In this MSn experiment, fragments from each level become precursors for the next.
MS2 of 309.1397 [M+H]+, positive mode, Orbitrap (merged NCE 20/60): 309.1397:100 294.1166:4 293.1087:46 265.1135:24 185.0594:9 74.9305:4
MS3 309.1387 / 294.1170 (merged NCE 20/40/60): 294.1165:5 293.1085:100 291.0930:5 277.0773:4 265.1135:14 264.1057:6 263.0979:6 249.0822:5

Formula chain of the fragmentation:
C19H18FN2O+, minus CH3 gives C18H15FN2O+
- What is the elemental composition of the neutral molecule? C19H17FN2O
- SMILES: COc1cccc(N2CCc3c(C)nc4c(F)cccc4c32)c1
